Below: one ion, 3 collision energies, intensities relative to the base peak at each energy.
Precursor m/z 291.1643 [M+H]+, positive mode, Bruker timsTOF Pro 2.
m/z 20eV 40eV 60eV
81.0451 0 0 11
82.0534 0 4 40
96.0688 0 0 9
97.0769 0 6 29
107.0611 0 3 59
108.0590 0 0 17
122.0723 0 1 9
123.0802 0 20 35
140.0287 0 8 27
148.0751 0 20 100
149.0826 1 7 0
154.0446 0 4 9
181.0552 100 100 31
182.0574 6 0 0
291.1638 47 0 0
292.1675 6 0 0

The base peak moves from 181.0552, C7H9N4S+, at the lowest energy to 148.0751, C7H8N4+, at the highest.
1. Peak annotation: 181.0552 C7H9N4S+; 148.0751 C7H8N4+
2. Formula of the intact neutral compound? C15H22N4S
3. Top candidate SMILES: Cc1cc2nnc(SC3CCC(C)(C)CC3)n2c(C)n1
